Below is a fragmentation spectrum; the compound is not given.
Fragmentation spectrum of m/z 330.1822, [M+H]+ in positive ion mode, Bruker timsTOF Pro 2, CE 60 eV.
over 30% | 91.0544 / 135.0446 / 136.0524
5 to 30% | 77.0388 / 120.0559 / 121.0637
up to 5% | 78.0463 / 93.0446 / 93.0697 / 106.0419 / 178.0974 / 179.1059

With [M+H]+ as the ion type, we get M = 330.1822 - 1.0073 = 329.1749.
Within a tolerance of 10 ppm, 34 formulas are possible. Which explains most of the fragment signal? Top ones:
C15H24FN3O4 -0.5 ppm, 100%
C11H23N9OS +0.9 ppm, 100%
C16H28NO4P -2.0 ppm, 100%
C18H23N3O3 +3.0 ppm, 100%
C13H24ClN7O +5.6 ppm, 100%
Equal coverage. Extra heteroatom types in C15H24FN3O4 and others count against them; C18H23N3O3 stands (+3.0 ppm, RDBE 9).
Fragments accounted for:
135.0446 C8H7O2+, loss of C10H17N3O
121.0637 C8H9O+, loss of C10H15N3O2
120.0559 C6H6N3+, loss of C12H18O3
91.0544 C7H7+, loss of C11H17N3O3; benzyl/tropylium
77.0388 C6H5+, loss of C12H19N3O3; phenyl
With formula C18H23N3O3, the structure that explains the spectrum is COc1cccc(CNc2ccc(N3CCOCC3)cn2)c1OC.
